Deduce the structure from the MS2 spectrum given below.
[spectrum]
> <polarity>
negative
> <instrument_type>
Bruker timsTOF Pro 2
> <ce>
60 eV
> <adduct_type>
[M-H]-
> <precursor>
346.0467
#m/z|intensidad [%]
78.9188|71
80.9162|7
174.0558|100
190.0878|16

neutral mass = 347.0521
formula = C17H18BrNO2
groups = amide, phenol, benzene ring, aryl bromide
smiles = CC(C)(C)c1ccc(O)c(NC(=O)c2ccccc2Br)c1
